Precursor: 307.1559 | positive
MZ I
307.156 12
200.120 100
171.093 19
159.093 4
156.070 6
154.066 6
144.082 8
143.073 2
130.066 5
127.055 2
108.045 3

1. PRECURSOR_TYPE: [M+H]+
2. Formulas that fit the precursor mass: C18H18N4O (+1.8 ppm), C15H19FN4O2 (-1.9 ppm), C13H24FN2O3P (-7.3 ppm), C12H23ClN4O3 (+9.0 ppm); 28 CHNOPSFCl formulas within 10 ppm
3. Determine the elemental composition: C18H18N4O
4. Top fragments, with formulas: 200.120 C12H14N3+, 171.093 C11H11N2+, 156.070 C10H8N2+
5. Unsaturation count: 12
6. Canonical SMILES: Cc1cc[nH]c1C(=O)N1CCc2c(cnn2-c2ccccc2)C1
7. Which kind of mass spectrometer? Bruker timsTOF Pro 2
8. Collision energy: stepped 20/40/60 eV
9. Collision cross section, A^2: 176.4
